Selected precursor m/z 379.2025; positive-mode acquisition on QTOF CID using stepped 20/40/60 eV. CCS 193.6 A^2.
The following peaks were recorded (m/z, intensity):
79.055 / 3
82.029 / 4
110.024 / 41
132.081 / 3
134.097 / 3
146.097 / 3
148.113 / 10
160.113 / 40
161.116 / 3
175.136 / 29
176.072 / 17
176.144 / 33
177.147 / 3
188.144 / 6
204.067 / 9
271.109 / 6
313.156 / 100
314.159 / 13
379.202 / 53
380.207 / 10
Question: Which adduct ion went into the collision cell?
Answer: [M+H]+
Question: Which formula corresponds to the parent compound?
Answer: C23H26N2O3
Question: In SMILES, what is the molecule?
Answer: CC(C)c1ccc2c(c1)CCCN2C(=O)CN1C(=O)C2C3C=CC(C3)C2C1=O
